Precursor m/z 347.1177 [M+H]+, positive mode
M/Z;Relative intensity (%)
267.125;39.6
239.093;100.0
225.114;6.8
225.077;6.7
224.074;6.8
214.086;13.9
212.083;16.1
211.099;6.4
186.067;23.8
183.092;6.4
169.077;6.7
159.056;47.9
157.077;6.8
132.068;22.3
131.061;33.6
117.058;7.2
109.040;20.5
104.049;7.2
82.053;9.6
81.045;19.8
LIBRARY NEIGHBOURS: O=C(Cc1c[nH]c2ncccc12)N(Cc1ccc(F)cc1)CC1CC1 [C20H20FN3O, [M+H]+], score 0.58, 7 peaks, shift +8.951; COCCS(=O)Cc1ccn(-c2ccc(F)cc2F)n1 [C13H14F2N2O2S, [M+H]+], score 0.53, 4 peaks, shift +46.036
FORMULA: C16H18N4O3S
FRAGMENTS: 267.125 C15H15N4O+; 239.093 C13H11N4O+; 212.083 C12H10N3O+
SMILES: Cc1ccc2c(c1)c1nc(C3CC3)nn1c(=O)n2CCS(C)(=O)=O
INSTRUMENT: Bruker timsTOF Pro 2
COLLISION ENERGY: 60 eV
CCS: 179.0
